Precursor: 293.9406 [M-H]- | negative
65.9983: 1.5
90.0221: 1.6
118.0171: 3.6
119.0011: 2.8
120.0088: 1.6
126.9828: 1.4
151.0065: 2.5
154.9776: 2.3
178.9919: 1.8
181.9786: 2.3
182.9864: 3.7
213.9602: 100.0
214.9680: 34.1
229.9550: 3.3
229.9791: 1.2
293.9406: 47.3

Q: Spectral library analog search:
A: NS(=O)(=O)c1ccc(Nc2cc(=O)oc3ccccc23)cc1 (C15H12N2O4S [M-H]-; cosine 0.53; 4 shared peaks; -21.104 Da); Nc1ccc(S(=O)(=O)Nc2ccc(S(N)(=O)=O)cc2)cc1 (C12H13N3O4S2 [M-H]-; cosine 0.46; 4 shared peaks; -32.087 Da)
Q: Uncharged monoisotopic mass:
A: 294.9488
Q: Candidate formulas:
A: C7HCl2F2N5O2 (+1.2 ppm), C7H9Cl2F2NOS2 (+2.7 ppm), C7H6ClN3O4S2 (-3.2 ppm), C6H9ClF2NO2PS2 (+3.3 ppm), C7H3ClFN3O5S (+4.3 ppm); 15 CHNOPSFCl formulas within 5 ppm
Q: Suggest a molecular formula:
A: C7H6ClN3O4S2
Q: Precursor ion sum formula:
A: C7H5ClN3O4S2-
Q: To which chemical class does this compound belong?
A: Benzothiadiazines
Q: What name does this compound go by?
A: chlorothiazide
Q: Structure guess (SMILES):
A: NS(=O)(=O)c1cc2c(cc1Cl)NC=NS2(=O)=O
Q: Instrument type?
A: Orbitrap ID-X
Q: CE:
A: NCE 45%
